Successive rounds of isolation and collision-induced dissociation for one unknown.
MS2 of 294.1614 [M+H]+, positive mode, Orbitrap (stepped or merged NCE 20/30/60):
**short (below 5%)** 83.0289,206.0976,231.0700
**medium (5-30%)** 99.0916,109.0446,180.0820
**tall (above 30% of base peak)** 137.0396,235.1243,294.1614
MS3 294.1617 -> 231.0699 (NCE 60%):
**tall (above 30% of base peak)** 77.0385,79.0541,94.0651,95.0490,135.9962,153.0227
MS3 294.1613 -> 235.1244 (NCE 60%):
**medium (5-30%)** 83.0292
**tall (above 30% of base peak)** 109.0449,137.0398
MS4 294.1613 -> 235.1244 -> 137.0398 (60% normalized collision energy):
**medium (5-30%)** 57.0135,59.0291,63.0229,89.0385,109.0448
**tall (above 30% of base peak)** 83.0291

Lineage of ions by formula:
C15H21FN3O2+ -(C2H11N2)-> C13H10FNO2+
C15H21FN3O2+ -(C2H5NO)-> C13H16FN2O+ -(C5H10N2)-> C8H6FO+
Question: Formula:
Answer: C15H20FN3O2
Question: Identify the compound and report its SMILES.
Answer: CNC(=O)CN1CCN(C(=O)c2cc(C)ccc2F)CC1
